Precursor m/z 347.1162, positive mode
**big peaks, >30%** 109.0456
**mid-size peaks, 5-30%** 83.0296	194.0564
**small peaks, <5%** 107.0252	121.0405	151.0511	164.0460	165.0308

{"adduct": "[M+H]+", "neutral_mass": "346.1077", "formula": "C16H15FN4O4", "smiles": "C(#N)c1cn(CCO)c(=O)n(CC(=O)NCc2ccc(F)cc2)c1=O", "instrument": "Bruker timsTOF Pro 2", "collision_energy": "40 eV", "ccs": "196.1"}
